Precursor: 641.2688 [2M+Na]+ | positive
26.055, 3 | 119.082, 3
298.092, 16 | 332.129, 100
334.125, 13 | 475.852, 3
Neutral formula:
C16H23NO3S
Instrument:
Bruker timsTOF Pro 2
Collision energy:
60 eV
CCS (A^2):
251.2
